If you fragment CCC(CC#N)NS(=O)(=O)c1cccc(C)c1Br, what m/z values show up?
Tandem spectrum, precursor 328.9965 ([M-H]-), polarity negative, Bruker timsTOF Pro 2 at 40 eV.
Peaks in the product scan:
strong (>30%): 78.9191 [Br-]
medium (5-30%): 247.9387 [C7H7BrNO2S-] 287.9694 [C10H11BrNO2S-]
weak (<5%): 183.9759
